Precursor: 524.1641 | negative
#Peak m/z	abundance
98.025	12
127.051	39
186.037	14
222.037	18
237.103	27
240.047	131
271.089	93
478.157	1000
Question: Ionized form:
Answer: [M+HCOO]-
Question: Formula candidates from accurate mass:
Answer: C26H23F2N3O4 (+0.5 ppm), C17H33F3N3O3PS2 (+1.2 ppm), C15H34ClN5O6S2 (+4.2 ppm); 146 CHNOPSFCl formulas within 5 ppm
Question: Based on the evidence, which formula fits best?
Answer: C26H23F2N3O4
Question: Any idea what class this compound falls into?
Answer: Organic acids and derivatives > Carboxylic acids and derivatives > Amino acids, peptides, and analogues
Question: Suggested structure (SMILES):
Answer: CC(NC(=O)C(O)c1cc(F)cc(F)c1)C(=O)NC1C(=O)N(C)c2ccccc2-c2ccccc21
Question: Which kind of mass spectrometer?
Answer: Orbitrap ID-X
Question: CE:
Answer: NCE 20
